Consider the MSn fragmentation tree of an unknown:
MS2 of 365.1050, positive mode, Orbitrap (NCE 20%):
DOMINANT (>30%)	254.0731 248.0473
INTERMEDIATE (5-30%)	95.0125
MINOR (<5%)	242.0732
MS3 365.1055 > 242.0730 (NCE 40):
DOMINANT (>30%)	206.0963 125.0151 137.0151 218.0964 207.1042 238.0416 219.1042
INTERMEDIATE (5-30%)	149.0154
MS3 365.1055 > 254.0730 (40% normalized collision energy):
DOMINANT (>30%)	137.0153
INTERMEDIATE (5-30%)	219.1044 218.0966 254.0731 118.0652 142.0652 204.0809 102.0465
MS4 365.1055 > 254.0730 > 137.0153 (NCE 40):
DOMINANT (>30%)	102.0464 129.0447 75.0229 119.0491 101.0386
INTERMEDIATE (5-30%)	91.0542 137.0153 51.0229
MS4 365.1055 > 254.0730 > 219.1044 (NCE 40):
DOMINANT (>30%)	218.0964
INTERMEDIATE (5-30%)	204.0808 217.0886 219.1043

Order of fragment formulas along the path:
C21H18ClN2O2+ -(C6H5NO2)-> C15H13ClN+
C21H18ClN2O2+ -(C5H5NO2)-> C16H13ClN+ -(C8H7N)-> C8H6Cl+
C21H18ClN2O2+ -(C5H5NO2)-> C16H13ClN+ -(Cl)-> C16H13N+
Q: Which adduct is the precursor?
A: [M+H]+
Q: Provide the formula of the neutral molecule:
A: C21H17ClN2O2
Q: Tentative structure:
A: O=C(NCC(c1ccccc1Cl)c1c[nH]c2ccccc12)c1ccco1
